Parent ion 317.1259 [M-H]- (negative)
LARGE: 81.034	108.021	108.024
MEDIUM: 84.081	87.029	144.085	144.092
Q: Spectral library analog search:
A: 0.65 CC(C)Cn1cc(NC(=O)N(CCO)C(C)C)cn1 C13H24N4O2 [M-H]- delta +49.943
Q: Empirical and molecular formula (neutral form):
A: C13H20F2N4OS
Q: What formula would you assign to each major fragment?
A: 144.085 C7H14NS-; 108.021 C4H2N3O-; 84.081 C5H10N-
Q: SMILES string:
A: CC(C)C1CN(C(=O)Nc2cnn(CC(F)F)c2)CCS1
Q: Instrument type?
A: Bruker timsTOF Pro 2
Q: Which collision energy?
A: 60 eV
Q: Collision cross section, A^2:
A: 176.2
